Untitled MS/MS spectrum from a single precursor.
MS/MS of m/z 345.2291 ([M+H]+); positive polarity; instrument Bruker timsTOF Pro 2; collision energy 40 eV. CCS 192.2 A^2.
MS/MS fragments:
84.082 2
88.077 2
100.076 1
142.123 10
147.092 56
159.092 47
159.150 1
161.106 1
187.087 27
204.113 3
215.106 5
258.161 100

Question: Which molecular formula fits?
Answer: C19H28N4O2
Question: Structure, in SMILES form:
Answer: Cc1cc2ncn(CC(=O)NCC(C)(C)N3CCOCC3)c2cc1C
